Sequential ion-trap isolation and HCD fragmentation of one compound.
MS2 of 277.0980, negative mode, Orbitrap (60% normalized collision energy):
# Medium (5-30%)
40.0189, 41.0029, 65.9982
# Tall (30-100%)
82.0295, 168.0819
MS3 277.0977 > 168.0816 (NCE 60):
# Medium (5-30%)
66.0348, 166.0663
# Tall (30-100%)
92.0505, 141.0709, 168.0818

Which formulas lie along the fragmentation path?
C17H13N2O2- -(C5H3NO2)-> C12H10N-
adduct: [M-H]-
formula: C17H14N2O2
class: Benzene and substituted derivatives / Biphenyls and derivatives
smiles: CC(O)=C(C#N)C(=O)Nc1ccc(-c2ccccc2)cc1
name: hDHODH-IN-1
